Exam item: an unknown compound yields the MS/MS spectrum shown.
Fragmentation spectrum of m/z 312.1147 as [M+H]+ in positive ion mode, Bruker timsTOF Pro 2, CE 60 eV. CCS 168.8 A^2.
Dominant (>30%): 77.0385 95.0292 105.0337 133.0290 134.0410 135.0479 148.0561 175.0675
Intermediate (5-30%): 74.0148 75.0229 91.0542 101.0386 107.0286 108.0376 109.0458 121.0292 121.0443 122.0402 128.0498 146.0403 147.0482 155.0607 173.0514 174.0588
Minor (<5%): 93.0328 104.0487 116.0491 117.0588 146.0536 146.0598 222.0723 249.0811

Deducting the [M+H]+ adduct from the precursor gives 312.1147 - 1.0073 = 311.1074 Da.
Mass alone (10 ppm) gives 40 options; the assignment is C17H14FN3O2, error +1.3 ppm, RDBE 12.
So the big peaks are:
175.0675 C10H8FN2+, loss of C7H7NO2
174.0588 C10H7FN2+, loss of C7H8NO2
146.0403 C9H5FN+, loss of C8H10N2O2
133.0290 C8H5O2+, loss of C9H10FN3
128.0498 C9H6N+, loss of C8H9FN2O2
105.0337 C7H5O+, loss of C10H10FN3O; benzoyl
95.0292 C6H4F+, loss of C11H11N3O2
77.0385 C6H5+, loss of C11H10FN3O2; phenyl
75.0229 C6H3+, loss of C11H12FN3O2
Bond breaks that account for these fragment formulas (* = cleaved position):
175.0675 *Cc1ccn(-c2cccc(F)c2)n1
174.0588 *Cc1ccn(-c2cccc(F)c2)n1
133.0290 *COc1ccccc1C(*)=O
95.0292 *c1cccc(F)c1
Answer: C17H14FN3O2, C(N)(=O)c1ccccc1OCc1ccn(-c2cccc(F)c2)n1
